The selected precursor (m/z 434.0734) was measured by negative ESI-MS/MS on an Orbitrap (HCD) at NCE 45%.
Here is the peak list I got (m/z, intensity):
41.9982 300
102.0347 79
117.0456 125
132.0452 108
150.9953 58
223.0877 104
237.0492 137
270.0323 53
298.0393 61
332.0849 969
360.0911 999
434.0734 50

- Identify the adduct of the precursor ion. [M-H]-
- Possible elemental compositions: C23H18ClN3O2S (-0.3 ppm), C17H13F3N7O2P (-3.1 ppm), C14H24Cl2F5NO2S (-4.2 ppm); 142 CHNOPSFCl formulas within 5 ppm
- Neutral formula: C23H18ClN3O2S
- Compute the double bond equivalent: 16
- Annotation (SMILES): O=C(NN=Cc1ccc(Cl)cc1)c1ccc(N2C(=O)CSC2c2ccccc2)cc1
